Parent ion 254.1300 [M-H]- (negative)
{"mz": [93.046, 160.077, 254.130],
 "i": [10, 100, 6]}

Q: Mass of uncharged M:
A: 255.1372
Q: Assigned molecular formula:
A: C15H17N3O
Q: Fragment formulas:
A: 160.077 C10H10NO-; 93.046 C5H5N2-
Q: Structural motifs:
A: amide; benzene ring; imidazole
Q: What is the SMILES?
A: CC(NC(=O)c1ccc2c(c1)CCC2)c1ncc[nH]1
Q: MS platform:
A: Bruker timsTOF Pro 2
Q: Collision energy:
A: 20 eV
Q: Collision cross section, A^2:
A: 168.7
